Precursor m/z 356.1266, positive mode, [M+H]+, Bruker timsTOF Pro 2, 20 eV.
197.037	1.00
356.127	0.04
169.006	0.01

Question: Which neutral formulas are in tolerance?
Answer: C17H22ClNO5 (+1.9 ppm), C9H20F3N3O8 (-2.6 ppm), C10H16F3N7O4 (-6.4 ppm), C11H21N3O10 (-9.5 ppm); 79 CHNOPSFCl formulas within 10 ppm
Question: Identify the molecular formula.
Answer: C17H22ClNO5
Question: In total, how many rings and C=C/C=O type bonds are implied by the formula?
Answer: 7
Question: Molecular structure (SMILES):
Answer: O=C(O)CC1(NCc2cc(Cl)c3c(c2)OCCCO3)CCOCC1
